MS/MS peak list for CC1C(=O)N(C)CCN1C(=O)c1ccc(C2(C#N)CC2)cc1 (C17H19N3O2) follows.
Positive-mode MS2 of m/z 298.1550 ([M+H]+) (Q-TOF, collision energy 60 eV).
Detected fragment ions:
| m/z | rel. int. | ion |
|---|---|---|
| 89.0388 | 97 | C7H5+ |
| 114.0401 | 28 |  |
| 115.0551 | 999 | C9H7+ |
| 116.0503 | 223 | C8H6N+ |
| 140.0489 | 121 | C10H6N+ |
| 141.0591 | 141 | C10H7N+ |
| 142.0666 | 215 | C10H8N+ |
| 160.0782 | 25 | C10H10NO+ |
| 161.0853 | 28 | C10H11NO+ |
| 170.0600 | 187 | C11H8NO+ |
| 170.0733 | 26 |  |
| 227.1191 | 22 | C14H15N2O+ |
